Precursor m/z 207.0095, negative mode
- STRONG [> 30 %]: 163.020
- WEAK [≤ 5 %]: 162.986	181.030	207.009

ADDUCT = [M-H]-
CANDIDATE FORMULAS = C6H4N6OS (+0.2 ppm), C8H7F3OS (-0.9 ppm), C10H5FO4 (-2.0 ppm), C5H6ClFN4O2 (+2.1 ppm); 8 CHNOPSFCl formulas within 5 ppm
FORMULA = C10H5FO4
PRECURSOR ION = C10H4FO4-
NEUTRAL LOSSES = CO2 (carbon dioxide) to 163.020
RDBE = 8
SMILES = O=C(O)c1cc(=O)c2ccc(F)cc2o1
INSTRUMENT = Orbitrap ID-X
COLLISION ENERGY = NCE 15
